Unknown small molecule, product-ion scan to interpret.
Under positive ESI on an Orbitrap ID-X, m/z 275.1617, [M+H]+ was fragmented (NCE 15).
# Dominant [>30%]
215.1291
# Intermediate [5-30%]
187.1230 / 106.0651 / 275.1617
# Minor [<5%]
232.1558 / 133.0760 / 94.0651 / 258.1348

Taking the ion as [M+H]+, the neutral mass is 275.1617 - 1.0073 = 274.1544 Da.
Got 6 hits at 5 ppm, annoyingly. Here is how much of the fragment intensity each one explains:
C15H21F3O -0.1 ppm, 0%
C13H18N6O +0.8 ppm, 100%
C13H26N2S2 +2.5 ppm, 3%
C10H19FN6O2 -3.4 ppm, 15%
C18H20F2 +4.1 ppm, 0%
The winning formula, C13H18N6O, shows a +0.8 ppm deviation and RDBE 8.
Can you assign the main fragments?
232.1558 C12H18N5+, loss of isocyanic acid (CHNO)
215.1291 C12H15N4+, loss of CH4N2O
106.0651 C7H8N+, loss of C6H11N5O
Fragment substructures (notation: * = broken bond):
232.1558 *NC(C)(C)c1cn(CCc2cccnc2)nn1
215.1291 *C(C)(C)c1cn(CCc2cccnc2)nn1
106.0651 *CCc1cccnc1
The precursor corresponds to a C13H18N6O species with structure CC(C)(NC(N)=O)c1cn(CCc2cccnc2)nn1.
